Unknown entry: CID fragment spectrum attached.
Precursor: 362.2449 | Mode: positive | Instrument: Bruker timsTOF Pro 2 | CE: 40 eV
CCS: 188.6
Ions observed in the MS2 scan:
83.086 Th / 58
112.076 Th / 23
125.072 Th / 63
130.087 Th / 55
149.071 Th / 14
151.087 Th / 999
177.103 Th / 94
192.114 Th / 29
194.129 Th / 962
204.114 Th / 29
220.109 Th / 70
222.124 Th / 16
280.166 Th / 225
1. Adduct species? [M+H]+
2. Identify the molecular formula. C20H31N3O3
3. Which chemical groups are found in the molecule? amide, methoxy, aniline nitrogen, pyridine, piperazine
4. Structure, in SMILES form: CCC(OC1CCCCC1)C(=O)N1CCN(c2cc(OC)ccn2)CC1
